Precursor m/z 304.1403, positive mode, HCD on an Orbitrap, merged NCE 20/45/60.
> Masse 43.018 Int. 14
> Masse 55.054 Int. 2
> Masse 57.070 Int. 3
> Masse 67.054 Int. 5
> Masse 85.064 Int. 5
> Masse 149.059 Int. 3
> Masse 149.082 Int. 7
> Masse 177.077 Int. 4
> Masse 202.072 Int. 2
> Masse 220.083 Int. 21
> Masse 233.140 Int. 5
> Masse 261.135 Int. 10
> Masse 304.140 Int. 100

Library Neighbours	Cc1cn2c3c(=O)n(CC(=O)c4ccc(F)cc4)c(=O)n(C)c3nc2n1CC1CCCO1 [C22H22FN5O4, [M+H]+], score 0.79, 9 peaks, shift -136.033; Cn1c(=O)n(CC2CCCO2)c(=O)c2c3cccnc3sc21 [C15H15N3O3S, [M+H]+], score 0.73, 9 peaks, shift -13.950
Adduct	[M+H]+
Formula	C14H17N5O3
Fragments	220.083 C9H10N5O2+; 85.064 C5H9O+; 67.054 C5H7+; 43.018 C2H3O+
Smiles	O=c1[nH]c(=O)c2c(nc3n(CC4CCCO4)c(C)cn23)n1C
Name	4,7-dimethyl-6-(oxolan-2-ylmethyl)purino[7,8-a]imidazole-1,3-dione
